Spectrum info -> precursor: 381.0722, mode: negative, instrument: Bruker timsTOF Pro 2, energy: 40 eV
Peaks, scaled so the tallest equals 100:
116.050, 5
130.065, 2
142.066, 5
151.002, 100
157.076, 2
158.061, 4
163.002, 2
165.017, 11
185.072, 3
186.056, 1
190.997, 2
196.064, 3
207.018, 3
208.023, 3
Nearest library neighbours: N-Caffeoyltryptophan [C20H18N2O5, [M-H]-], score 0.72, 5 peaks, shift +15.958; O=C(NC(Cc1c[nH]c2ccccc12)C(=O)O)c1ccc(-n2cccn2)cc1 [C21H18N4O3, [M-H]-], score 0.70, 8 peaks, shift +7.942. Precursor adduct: [M-H]-. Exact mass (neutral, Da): 382.0787. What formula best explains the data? C20H15FN2O3S. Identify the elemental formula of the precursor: C20H14FN2O3S-. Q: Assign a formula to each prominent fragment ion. 185.072 C11H9N2O-, 158.061 C10H8NO-, 151.002 C8H4FS-, 142.066 C10H8N-, 116.050 C8H6N-. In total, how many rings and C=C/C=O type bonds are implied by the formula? 14. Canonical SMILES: O=C(NC(Cc1c[nH]c2ccccc12)C(=O)O)c1cc2cc(F)ccc2s1.
